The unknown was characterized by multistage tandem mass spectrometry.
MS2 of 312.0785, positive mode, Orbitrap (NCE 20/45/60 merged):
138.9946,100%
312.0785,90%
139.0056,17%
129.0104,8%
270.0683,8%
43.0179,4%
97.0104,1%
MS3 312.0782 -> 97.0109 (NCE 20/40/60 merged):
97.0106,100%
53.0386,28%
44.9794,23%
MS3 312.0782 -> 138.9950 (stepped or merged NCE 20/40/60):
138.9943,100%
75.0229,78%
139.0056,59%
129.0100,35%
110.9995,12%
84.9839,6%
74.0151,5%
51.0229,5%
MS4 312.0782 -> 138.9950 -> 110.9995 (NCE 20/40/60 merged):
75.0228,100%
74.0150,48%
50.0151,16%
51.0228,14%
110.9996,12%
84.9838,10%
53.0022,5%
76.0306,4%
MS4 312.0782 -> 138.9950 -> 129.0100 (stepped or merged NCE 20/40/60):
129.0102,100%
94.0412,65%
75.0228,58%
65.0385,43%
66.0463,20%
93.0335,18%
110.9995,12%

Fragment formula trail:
C18H15ClNO2+ -(C11H11NO)-> C7H4ClO+ -(CO)-> C6H4Cl+
ADDUCT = [M+H]+
FORMULA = C18H14ClNO2
SMILES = c1(C(=O)c2c(C)c(C(C)=O)c3ccccn23)ccc(Cl)cc1
